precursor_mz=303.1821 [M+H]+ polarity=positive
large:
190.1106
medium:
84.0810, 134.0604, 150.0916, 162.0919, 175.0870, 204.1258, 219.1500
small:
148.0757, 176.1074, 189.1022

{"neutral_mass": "302.1743", "formula": "C16H22N4O2", "fragments": "219.1500 C13H19N2O+; 204.1258 C12H16N2O+; 190.1106 C11H14N2O+; 175.0870 C10H11N2O+; 162.0919 C10H12NO+; 150.0916 C9H12NO+; 134.0604 C8H8NO+; 84.0810 C5H10N+", "smiles": "COc1ccccc1N1CCN(C(C)c2nnc(C)o2)CC1", "instrument": "Bruker timsTOF Pro 2", "collision_energy": "40 eV", "ccs": "168.2"}
